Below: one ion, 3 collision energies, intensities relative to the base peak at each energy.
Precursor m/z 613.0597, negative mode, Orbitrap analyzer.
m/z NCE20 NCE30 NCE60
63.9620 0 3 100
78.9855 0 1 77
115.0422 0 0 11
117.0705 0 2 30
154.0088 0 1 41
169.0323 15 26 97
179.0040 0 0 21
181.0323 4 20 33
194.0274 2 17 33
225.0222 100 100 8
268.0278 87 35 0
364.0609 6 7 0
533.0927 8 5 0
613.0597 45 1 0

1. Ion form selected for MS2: [M-H]-
2. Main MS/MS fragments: 268.0278 C11H10NO5S-; 194.0274 C9H8NO2S-; 181.0323 C9H9O2S-; 169.0323 C8H9O2S-; 115.0422 C8H5N-; 78.9855 CH3O2S-; 63.9620 O2S-
3. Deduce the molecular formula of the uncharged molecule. C29H24Cl2N2O7S
4. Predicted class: Carboxylic acids and derivatives / Amino acids, peptides, and analogues
5. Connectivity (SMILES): c1coc2cc(C(=O)N3CCc4c(cc(Cl)c(C(=O)NC(Cc5cccc(S(C)(=O)=O)c5)C(=O)O)c4Cl)C3)ccc12
6. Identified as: Lifitegrast
